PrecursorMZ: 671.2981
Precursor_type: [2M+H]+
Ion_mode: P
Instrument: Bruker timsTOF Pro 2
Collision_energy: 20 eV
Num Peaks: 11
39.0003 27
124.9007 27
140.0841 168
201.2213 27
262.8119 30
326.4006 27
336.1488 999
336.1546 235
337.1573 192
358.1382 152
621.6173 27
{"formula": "C17H19F2N3O2", "groups": "amide, benzene ring, pyrazole, aryl fluoride", "smiles": "Cc1cc(CC(=O)NC2(c3ccc(F)cc3F)CCOCC2)n[nH]1"}
